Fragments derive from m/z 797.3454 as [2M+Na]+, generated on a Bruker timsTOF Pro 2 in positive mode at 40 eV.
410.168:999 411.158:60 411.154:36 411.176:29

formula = C18H24F3N3O3
